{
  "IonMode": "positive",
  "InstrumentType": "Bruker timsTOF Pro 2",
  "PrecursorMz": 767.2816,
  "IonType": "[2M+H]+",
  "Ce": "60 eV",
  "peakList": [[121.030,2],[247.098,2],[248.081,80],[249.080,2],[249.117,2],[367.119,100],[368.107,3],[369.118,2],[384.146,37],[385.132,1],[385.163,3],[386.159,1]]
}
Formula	C22H17N5O2
Fragments	384.146 C22H18N5O2+; 367.119 C22H15N4O2+; 248.081 C15H10N3O+
Smiles	NC(=O)c1ccc(NC(=O)c2cn(-c3ccccc3)nc2-c2cccnc2)cc1
Name	N-(4-carbamoylphenyl)-1-phenyl-3-(pyridin-3-yl)-1H-pyrazole-4-carboxamide
